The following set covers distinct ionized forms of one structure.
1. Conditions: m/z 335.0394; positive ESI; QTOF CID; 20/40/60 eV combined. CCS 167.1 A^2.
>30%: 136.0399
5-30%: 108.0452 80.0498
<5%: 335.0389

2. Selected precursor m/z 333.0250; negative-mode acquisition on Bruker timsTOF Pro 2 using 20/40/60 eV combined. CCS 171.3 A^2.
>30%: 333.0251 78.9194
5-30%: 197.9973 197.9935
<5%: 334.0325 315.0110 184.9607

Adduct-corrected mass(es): 334.0321 from 335.0394 as [M+H]+, 334.0323 from 333.0250 as [M-H]-.
1. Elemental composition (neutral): C15H15BrN2O2
2. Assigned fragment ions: from the [M-H]- precursor, 315.0110 C15H12BrN2O-, 197.9935 C8H9BrN-, 78.9194 Br-
3. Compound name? N-(4-bromo-3-methylphenyl)-N,6-dimethyl-2-oxo-1,2-dihydropyridine-3-carboxamide
4. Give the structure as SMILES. Cc1ccc(C(=O)N(C)c2ccc(Br)c(C)c2)c(=O)[nH]1
